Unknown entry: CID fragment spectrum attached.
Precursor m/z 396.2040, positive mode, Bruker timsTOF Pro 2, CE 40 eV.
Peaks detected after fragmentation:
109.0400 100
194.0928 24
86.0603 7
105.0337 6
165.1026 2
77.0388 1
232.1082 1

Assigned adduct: [M+H]+. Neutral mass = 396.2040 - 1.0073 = 395.1967 Da.
Within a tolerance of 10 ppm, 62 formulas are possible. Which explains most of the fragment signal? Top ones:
C18H26FN5O4 -0.4 ppm, 100%
C19H30N3O4P -1.7 ppm, 100%
C20H30ClN3O3 -2.1 ppm, 100%
C21H25N5O3 +2.5 ppm, 100%
C19H27F2N5S +3.0 ppm, 100%
Parsimony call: C21H25N5O3 (+2.5 ppm, RDBE 12) beats C18H26FN5O4, which covers the fragments equally but needs more heteroatom kinds.
The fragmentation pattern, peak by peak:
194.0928 C9H12N3O2+, loss of C12H14N2O
109.0400 C5H5N2O+, loss of C16H21N3O2
86.0603 C4H8NO+, loss of C17H18N4O2
Portions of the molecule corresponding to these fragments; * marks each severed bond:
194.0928 *C1COCCN1C(=O)c1cc(C)n(*)n1
109.0400 *C(=O)c1cc(C)n(*)n1
86.0603 *C1COCCN1*
Assigned: 4-(1-tert-butyl-5-methyl-1H-pyrazole-3-carbonyl)-3-(5-phenyl-1,2,4-oxadiazol-3-yl)morpholine / C21H25N5O3 / c1(-c2ccccc2)nc(C2COCCN2C(=O)c2cc(C)n(C(C)(C)C)n2)no1
